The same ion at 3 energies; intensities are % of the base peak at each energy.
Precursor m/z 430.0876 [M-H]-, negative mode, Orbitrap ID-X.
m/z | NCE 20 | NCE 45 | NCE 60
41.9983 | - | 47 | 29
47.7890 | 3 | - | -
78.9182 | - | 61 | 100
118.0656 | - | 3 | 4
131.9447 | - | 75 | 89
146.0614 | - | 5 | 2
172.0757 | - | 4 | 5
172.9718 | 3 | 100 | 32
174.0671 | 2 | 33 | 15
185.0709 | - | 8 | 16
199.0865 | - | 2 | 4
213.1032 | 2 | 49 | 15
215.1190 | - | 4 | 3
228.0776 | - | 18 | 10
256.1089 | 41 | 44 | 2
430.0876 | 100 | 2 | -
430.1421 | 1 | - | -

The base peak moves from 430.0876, C19H21BrN5O2-, at the lowest energy to 78.9182, Br-, at the highest.
1. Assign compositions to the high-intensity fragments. 256.1089 C14H14N3O2-, 228.0776 C12H10N3O2-, 213.1032 C13H13N2O-, 185.0709 C11H9N2O-, 174.0671 C9H8N3O-, 172.9718 C5H6BrN2-, 78.9182 Br-, 41.9983 CNO-
2. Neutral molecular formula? C19H22BrN5O2
3. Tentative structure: CC(=NNC(=O)c1c(Br)c(C)nn1C)c1cccc(NC(=O)C2CCC2)c1
